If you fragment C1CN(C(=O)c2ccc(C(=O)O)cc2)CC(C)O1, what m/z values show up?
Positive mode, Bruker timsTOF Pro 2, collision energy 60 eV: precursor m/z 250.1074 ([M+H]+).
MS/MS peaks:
65.040  8
74.016  13
75.024  60
92.026  2
93.035  37
103.019  35
121.030  100
149.024  25
